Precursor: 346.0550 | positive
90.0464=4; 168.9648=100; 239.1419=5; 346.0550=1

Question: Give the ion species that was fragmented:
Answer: [M+H]+
Question: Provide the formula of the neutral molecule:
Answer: C16H16BrN3O
Question: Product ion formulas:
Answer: 239.1419 C15H17N3+; 168.9648 C7H6Br+; 90.0464 C7H6+
Question: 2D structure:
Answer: Cc1nc(C)c2c(n1)N(Cc1ccc(Br)cc1)C(=O)CC2
Question: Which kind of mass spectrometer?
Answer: Orbitrap ID-X
Question: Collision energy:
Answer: 60% (normalized)
